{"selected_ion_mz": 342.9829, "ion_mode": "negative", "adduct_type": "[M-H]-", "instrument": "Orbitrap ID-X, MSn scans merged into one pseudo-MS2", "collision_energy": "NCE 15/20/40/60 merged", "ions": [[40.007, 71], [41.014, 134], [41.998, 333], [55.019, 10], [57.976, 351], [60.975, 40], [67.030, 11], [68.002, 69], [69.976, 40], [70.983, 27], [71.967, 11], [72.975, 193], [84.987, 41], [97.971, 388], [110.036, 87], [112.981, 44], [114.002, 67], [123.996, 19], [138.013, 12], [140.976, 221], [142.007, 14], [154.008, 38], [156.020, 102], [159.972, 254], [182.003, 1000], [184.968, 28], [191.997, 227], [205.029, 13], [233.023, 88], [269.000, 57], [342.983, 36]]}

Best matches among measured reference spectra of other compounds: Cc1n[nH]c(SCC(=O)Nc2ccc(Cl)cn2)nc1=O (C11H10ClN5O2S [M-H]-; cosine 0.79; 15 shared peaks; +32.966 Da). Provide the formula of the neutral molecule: C12H10Cl2N4O2S. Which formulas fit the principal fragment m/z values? 182.003 C6H4N3O2S-; 159.972 C6H4Cl2N-; 112.981 C3HN2OS-; 110.036 C4H4N3O-; 72.975 C2HOS-; 69.976 C2NS-; 57.976 CNS-; 41.998 CNO-. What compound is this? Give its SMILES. Cc1n[nH]c(SCC(=O)Nc2c(Cl)cccc2Cl)nc1=O.
